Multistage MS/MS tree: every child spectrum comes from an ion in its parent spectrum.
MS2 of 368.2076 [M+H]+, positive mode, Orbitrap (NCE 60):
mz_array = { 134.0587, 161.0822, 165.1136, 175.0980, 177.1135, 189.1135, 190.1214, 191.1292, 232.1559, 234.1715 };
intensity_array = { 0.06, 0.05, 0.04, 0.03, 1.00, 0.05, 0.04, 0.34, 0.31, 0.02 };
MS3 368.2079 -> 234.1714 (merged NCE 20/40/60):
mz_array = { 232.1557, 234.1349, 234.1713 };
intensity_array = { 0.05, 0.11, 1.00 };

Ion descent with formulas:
C20H26N5O2+ -(C8H6O2)-> C12H20N5+
Formula: C20H25N5O2
Smiles: CCC1CN2C=NC(N3CCN(C(=O)COc4ccccc4)CC3)=CC2=N1
Name: 1-(4-{2-ETHYL-2H,3H-IMIDAZO[1,2-C]PYRIMIDIN-7-YL}PIPERAZIN-1-YL)-2-PHENOXYETHAN-1-ONE
